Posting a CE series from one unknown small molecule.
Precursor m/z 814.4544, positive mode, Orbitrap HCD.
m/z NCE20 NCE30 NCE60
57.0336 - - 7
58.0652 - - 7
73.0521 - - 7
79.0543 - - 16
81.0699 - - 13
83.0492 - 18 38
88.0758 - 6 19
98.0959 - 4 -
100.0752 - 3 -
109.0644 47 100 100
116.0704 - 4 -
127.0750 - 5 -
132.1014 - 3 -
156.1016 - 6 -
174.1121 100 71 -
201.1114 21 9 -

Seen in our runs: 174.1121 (C8H16NO3+) tops the low-energy scan, 109.0644 (C7H9O+) tops the high-energy scan.
- State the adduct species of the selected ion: [M+H]+
- Deduce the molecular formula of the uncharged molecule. C41H67NO15
- Natural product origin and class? Polyketides / Macrolides
- Can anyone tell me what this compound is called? Midecamycin
- Best-matching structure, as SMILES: CCC(=O)OC1CC(=O)OC(C)CC=CC=CC(O)C(C)CC(CC=O)C(OC2OC(C)C(OC3CC(C)(O)C(OC(=O)CC)C(C)O3)C(N(C)C)C2O)C1OC
